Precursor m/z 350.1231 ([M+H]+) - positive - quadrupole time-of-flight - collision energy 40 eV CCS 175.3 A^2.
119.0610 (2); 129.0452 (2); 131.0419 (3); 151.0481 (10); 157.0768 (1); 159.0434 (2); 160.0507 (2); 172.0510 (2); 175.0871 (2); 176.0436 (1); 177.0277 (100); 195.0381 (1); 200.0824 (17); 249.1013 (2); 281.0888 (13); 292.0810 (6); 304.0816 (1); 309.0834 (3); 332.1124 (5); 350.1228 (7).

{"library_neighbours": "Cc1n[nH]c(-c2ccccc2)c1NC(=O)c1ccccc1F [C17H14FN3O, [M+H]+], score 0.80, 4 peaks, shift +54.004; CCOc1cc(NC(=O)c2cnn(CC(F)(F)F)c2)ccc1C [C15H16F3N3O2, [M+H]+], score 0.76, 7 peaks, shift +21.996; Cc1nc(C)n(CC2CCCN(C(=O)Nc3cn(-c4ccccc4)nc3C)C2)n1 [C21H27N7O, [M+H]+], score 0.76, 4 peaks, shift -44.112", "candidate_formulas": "C16H14F3N5O (+2.2 ppm), C10H19N7O5S (-2.9 ppm), C10H16F5N5O3 (-4.3 ppm), C10H24FN3O5S2 (+4.8 ppm), C13H18F3N5OS (-7.4 ppm); 78 CHNOPSFCl formulas within 10 ppm", "formula": "C16H14F3N5O", "groups": "amide, benzene ring, imidazole, pyrazole, trifluoromethyl", "smiles": "O=C(Nc1nc2ccccc2n1C1CC1)c1ccn(CC(F)(F)F)n1"}
